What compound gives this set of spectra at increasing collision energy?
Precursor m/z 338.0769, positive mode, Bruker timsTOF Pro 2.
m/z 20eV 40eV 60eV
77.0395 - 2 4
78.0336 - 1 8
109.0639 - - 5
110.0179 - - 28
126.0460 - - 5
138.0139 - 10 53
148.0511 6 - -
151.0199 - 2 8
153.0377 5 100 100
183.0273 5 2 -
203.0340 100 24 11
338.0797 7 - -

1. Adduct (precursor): [M+H]+
2. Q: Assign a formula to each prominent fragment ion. 203.0340 C9H9F2OS+
3. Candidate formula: C15H13F2N3O2S
4. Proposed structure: COc1cc(Cn2nc3ccccn3c2=O)ccc1SC(F)F
5. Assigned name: 2-({4-[(difluoromethyl)sulfanyl]-3-methoxyphenyl}methyl)-2H,3H-[1,2,4]triazolo[4,3-a]pyridin-3-one
